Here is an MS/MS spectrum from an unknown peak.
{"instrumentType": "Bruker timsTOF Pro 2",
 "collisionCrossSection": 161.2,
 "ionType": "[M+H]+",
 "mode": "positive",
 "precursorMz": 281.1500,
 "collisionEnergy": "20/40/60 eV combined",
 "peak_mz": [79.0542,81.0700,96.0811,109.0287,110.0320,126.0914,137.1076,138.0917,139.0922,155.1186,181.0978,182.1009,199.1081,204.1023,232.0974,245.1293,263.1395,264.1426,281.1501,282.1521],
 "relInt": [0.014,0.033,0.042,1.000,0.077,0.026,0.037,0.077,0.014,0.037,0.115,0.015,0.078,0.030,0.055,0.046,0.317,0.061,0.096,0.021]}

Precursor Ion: C14H21N2O4+
Fragments: 263.1395 C14H19N2O3+, 181.0978 C9H13N2O2+, 109.0287 C6H5O2+
Formula: C14H20N2O4
Smiles: CNC(=O)CC1(O)CCCN(C(=O)c2ccc(C)o2)C1
Name: 2-[3-hydroxy-1-(5-methylfuran-2-carbonyl)piperidin-3-yl]-N-methylacetamide
